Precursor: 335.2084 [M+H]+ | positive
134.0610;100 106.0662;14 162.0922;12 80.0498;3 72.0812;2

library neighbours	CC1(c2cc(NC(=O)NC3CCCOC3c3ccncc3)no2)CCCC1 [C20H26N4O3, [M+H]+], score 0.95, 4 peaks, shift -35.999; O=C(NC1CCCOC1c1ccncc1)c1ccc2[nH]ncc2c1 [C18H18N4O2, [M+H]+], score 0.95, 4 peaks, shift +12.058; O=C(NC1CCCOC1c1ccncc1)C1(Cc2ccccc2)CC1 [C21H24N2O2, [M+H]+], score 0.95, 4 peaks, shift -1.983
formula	C17H26N4O3
precursor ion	C17H27N4O3+
fragments	162.0922 C10H12NO+; 134.0610 C8H8NO+; 106.0662 C7H8N+; 80.0498 C5H6N+
groups	amide, primary amine, pyridine
smiles	CC(C)C(N)C(=O)NCC(=O)NC1CCCOC1c1ccncc1
instrument	Bruker timsTOF Pro 2
collision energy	60 eV
ccs	175.5
